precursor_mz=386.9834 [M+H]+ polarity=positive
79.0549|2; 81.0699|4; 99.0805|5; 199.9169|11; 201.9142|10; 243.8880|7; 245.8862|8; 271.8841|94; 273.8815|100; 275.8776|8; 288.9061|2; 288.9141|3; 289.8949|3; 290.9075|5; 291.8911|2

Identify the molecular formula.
C14H15BrN2O2S2
Exercise: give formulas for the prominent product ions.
271.8841 C8H3BrNOS2+, 243.8880 C7H3BrNS2+, 99.0805 C6H11O+
SMILES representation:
CC1(NC(=O)c2csc(-c3ccc(Br)s3)n2)CCOCC1
MS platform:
Bruker timsTOF Pro 2
CE:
40 eV
CCS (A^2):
179.7
